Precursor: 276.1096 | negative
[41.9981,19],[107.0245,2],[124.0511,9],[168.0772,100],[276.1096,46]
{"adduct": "[M-H]-", "neutral_mass": "277.1175", "formula": "C12H15N5O3", "fragments": "168.0772 C7H10N3O2-; 124.0511 C5H6N3O-; 41.9981 CNO-", "smiles": "O=C(Cc1ccn[nH]1)N1CCC(c2n[nH]c(=O)o2)CC1", "instrument": "Orbitrap ID-X", "collision_energy": "20% (normalized)"}
